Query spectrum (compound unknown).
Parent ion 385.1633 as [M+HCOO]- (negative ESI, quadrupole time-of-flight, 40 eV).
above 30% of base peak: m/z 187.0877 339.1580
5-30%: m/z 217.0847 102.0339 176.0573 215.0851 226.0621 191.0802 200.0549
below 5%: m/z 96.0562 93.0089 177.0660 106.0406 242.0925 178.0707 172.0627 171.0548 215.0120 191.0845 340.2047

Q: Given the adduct [M+HCOO]-, what is the neutral mass? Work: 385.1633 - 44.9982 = 340.1651 Da.
Of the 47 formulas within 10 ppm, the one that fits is C17H20N6O2 (+1.0 ppm, RDBE 11).
Formulas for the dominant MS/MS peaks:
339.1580 C17H19N6O2-, loss of formic acid from the adduct (CH2O2)
226.0621 C12H8N3O2-, loss of C6H13N3O2
217.0847 C9H9N6O-, loss of C9H12O3
187.0877 C11H11N2O-, loss of C7H10N4O3
96.0562 C4H6N3-, loss of C14H15N3O4
Annotated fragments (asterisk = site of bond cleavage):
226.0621 *CNC(=O)c1cnn(Cc2ccc(O*)cc2)c1
217.0847 *n1cc(C(=O)NCc2nnc(C)n2C)cn1
187.0877 *c1cnn(Cc2ccc(OC)cc2)c1
96.0562 *c1nnc(C)n1C
Final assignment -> N-[(4,5-dimethyl-4H-1,2,4-triazol-3-yl)methyl]-1-[(4-methoxyphenyl)methyl]-1H-pyrazole-4-carboxamide, C17H20N6O2, COc1ccc(Cn2cc(C(=O)NCc3nnc(C)n3C)cn2)cc1
